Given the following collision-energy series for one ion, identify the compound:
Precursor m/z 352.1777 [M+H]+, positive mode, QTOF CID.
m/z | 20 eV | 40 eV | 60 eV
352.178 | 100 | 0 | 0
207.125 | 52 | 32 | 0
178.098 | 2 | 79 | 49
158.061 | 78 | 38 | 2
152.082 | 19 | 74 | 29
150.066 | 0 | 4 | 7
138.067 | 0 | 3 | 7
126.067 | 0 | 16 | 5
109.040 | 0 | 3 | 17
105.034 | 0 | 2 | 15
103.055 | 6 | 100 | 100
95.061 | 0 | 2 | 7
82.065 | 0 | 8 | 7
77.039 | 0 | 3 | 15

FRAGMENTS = 207.125 C10H15N4O+; 178.098 C9H12N3O+; 158.061 C10H8NO+; 152.082 C7H10N3O+; 126.067 C5H8N3O+; 109.040 C5H5N2O+; 77.039 C6H5+
FORMULA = C19H21N5O2
SMILES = COc1ccnc(N2CCN(Cc3ncc(-c4ccccc4)o3)CC2)n1
